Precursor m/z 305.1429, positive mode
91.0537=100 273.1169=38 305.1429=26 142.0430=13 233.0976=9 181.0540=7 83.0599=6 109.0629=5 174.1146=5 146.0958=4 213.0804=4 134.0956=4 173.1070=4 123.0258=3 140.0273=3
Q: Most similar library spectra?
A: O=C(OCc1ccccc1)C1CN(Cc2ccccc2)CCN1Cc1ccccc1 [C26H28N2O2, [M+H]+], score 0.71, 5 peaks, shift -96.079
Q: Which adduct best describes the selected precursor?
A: [M+H]+
Q: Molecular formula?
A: C15H20N4OS
Q: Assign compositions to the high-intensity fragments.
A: 273.1169 C14H17N4S+; 142.0430 C5H8N3S+; 91.0537 C7H7+
Q: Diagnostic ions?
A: 91.0537 = benzyl/tropylium
Q: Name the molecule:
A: 1-benzyl-4-[3-(methoxymethyl)-1,2,4-thiadiazol-5-yl]piperazine
Q: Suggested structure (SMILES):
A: COCc1nsc(N2CCN(Cc3ccccc3)CC2)n1
Q: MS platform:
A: Orbitrap ID-X
Q: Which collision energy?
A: NCE 30
